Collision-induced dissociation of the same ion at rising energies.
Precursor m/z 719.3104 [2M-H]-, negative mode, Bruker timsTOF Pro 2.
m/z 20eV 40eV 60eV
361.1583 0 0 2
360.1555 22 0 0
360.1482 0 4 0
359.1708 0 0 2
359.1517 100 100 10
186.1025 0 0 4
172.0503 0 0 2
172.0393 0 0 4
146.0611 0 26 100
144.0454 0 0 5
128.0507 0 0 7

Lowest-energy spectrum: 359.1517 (C21H19N4O2-) on top. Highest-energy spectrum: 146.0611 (C9H8NO-) on top.
- Formula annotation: C21H20N4O2
- Propose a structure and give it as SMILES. Cc1cc(C)n(-c2cccc(NC(=O)C3CC(=O)Nc4ccccc43)c2)n1
- Name: N-[3-(3,5-dimethyl-1H-pyrazol-1-yl)phenyl]-2-oxo-1,2,3,4-tetrahydroquinoline-4-carboxamide
